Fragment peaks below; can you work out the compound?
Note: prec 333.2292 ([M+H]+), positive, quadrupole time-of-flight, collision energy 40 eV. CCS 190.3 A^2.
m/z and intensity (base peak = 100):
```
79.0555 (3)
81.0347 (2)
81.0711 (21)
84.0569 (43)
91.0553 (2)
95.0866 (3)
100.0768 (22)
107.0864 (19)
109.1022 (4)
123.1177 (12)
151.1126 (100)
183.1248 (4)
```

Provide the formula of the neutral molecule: C18H28N4O2
Proposed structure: COC1CC(c2nncn2C)N(C(=O)C=C2CCC(C)(C)CC2)C1
